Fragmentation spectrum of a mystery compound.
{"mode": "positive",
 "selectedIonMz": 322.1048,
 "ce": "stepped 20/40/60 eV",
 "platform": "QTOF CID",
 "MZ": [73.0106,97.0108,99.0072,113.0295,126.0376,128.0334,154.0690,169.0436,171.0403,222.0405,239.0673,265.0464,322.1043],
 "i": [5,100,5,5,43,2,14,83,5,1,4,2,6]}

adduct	[M+H]+
formula	C15H19N3OS2
smiles	c1(CCNC(=O)N(Cc2cccs2)C2CC2)nc(C)cs1
